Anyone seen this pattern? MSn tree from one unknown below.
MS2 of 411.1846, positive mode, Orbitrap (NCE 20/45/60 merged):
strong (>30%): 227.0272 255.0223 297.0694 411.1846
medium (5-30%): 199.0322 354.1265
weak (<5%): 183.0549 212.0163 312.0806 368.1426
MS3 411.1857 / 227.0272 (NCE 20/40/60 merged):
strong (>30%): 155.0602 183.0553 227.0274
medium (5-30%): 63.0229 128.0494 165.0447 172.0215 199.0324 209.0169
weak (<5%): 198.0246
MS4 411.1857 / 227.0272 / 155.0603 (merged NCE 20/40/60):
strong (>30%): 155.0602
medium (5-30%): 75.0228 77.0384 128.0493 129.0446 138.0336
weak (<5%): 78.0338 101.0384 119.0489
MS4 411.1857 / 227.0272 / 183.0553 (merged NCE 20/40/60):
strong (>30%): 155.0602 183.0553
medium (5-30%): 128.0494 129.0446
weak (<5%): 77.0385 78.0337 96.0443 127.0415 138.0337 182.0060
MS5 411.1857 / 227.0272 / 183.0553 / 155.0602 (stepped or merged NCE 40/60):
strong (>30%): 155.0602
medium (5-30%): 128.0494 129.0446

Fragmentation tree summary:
C22H27N4O2S+, minus C10H20N2O gives C12H7N2OS+, minus C2OS gives C10H7N2+
C22H27N4O2S+, minus C10H20N2O gives C12H7N2OS+, minus CS gives C11H7N2O+, minus CO gives C10H7N2+
1. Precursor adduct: [M+H]+
2. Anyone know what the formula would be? C22H26N4O2S
3. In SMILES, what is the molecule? CC(C)N1C(=O)c2cccnc2Sc2cc(C(=O)N3CCCN(C)CC3)ccc21
